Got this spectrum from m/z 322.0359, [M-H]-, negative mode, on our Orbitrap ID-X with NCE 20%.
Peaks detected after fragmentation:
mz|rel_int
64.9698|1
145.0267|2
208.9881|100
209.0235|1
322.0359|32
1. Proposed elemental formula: C12H12F3NO4S
2. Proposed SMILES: O=C(O)C1CCCN1S(=O)(=O)c1cccc(C(F)(F)F)c1
